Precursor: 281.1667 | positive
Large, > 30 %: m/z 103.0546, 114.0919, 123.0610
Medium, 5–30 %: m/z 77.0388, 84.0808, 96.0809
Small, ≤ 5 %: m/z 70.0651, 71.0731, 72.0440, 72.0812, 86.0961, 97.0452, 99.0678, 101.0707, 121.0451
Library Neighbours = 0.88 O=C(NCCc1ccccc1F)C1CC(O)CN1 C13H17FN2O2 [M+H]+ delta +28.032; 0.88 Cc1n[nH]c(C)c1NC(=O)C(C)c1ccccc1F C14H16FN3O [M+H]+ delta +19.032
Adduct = [M+H]+
Candidate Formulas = C16H25O2P (+0.7 ppm), C12H22F2N2O3 (-1.5 ppm), C15H21FN2O2 (+2.6 ppm), C14H26ClFO2 (-4.0 ppm); 13 CHNOPSFCl formulas within 10 ppm
Formula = C15H21FN2O2
Diagnostic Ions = 77.0388 = phenyl
Groups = amide; tertiary amine; benzene ring; morpholine; aryl fluoride
Smiles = CC1CN(CC(=O)NC(C)c2ccc(F)cc2)CCO1
Instrument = Bruker timsTOF Pro 2
Collision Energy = 40 eV
Ccs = 169.5
